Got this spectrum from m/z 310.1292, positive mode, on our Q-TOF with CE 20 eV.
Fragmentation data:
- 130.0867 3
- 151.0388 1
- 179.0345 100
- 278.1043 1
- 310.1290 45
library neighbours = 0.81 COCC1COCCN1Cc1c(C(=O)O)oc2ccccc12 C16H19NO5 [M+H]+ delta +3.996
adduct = [M+H]+
candidate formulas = C15H19NO6 (+2.2 ppm), C14H14F3N5 (+5.8 ppm), C13H16FN5O3 (-5.8 ppm), C16H20FNO2S (+6.6 ppm), C10H17F2N5O4 (-9.5 ppm); 28 CHNOPSFCl formulas within 10 ppm
formula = C15H19NO6
fragments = 179.0345 C9H7O4+
smiles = COC1CN(C(=O)c2cccc(OCC(=O)O)c2)CC1OC
